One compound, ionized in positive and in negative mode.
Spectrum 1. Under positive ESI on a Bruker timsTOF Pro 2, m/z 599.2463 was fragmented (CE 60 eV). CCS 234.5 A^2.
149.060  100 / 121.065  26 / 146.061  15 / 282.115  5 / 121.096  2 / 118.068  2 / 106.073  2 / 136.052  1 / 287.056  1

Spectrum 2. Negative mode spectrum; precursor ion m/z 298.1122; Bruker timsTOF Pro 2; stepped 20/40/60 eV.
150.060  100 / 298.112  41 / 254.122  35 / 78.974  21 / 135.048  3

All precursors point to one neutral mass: 299.1195 from 599.2463 as [2M+H]+, 299.1195 from 298.1122 as [M-H]-.
formula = C14H21NO4S
fragments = from the [2M+H]+ precursor, 282.115 C14H20NO3S+, 149.060 C9H9O2+, 146.061 C9H8NO+, 121.065 C8H9O+
smiles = Cc1cc(CNS(=O)(=O)CC(C)(C)C)ccc1C(=O)O
